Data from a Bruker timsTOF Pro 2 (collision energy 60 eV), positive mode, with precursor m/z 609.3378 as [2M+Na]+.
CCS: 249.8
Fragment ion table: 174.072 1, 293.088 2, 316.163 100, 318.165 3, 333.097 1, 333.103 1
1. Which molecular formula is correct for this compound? C15H23N3O3
